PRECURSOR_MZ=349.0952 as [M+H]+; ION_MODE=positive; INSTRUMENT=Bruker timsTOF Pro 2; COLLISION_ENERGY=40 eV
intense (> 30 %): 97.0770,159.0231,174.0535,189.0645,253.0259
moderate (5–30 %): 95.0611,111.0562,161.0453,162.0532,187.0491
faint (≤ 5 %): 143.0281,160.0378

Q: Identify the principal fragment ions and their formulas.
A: 253.0259 C8H8F3N2O2S+, 189.0645 C8H8F3N2+, 174.0535 C8H7F3N+, 162.0532 C7H7F3N+, 97.0770 C5H9N2+
Q: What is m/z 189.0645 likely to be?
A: C8H8F3N2+
Q: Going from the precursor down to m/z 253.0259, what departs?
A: C5H8N2
Q: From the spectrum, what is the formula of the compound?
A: C13H15F3N4O2S
Q: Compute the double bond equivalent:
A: 7
Q: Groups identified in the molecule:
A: sulfonamide; pyridine; pyrazole; trifluoromethyl
Q: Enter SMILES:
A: Cc1c(S(=O)(=O)NCCc2ccc(C(F)(F)F)cn2)cnn1C
